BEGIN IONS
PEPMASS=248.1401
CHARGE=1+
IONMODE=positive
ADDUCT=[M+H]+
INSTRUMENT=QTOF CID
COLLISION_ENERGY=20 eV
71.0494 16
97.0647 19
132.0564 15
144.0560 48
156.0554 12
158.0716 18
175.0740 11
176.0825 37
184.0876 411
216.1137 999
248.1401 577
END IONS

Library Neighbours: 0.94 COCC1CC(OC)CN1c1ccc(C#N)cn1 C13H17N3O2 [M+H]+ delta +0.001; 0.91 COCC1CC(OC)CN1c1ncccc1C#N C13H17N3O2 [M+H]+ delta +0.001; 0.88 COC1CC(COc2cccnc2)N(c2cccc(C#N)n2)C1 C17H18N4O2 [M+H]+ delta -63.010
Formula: C13H17N3O2
Fragments: 216.1137 C12H14N3O+; 184.0876 C11H10N3+; 176.0825 C9H10N3O+; 144.0560 C8H6N3+
Rdbe: 7
Smiles: COCC1CC(OC)CN1c1cc(C#N)ccn1
Name: 2-[(2S,4R)-4-methoxy-2-(methoxymethyl)pyrrolidin-1-yl]pyridine-4-carbonitrile
